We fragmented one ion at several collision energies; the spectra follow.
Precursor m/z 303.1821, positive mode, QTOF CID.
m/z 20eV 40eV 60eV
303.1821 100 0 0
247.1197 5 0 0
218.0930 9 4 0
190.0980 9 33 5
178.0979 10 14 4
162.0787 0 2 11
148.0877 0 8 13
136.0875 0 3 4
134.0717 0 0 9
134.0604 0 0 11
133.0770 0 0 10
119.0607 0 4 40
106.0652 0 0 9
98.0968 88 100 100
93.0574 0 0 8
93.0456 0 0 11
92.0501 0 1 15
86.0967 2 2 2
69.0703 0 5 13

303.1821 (C16H23N4O2+) rules the low-energy spectrum, and 98.0968 (C6H12N+) rules the high-energy one.
Precursor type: [M+H]+. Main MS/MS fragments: 190.0980 C10H12N3O+; 178.0979 C9H12N3O+; 162.0787 C9H10N2O+; 148.0877 C8H10N3+; 133.0770 C8H9N2+; 119.0607 C7H7N2+; 98.0968 C6H12N+; 92.0501 C6H6N+. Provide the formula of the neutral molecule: C16H22N4O2. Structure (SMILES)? Cc1ccc(-c2n[nH]c(NC(=O)CN3CC(C)(C)C3)c2C)o1.
